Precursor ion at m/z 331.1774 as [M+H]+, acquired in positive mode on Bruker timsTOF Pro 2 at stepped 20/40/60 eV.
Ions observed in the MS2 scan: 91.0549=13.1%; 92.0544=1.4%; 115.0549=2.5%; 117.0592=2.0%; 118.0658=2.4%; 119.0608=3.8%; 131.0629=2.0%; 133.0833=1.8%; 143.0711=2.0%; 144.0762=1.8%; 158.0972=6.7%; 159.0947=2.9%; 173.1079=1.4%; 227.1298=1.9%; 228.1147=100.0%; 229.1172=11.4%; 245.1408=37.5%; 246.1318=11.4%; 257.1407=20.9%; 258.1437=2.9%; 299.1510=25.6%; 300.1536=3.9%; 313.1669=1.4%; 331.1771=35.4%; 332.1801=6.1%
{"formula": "C17H22N4O3", "smiles": "COC(=O)CCNC(=O)c1nc(C)n(-c2ccccc2C(C)C)n1"}
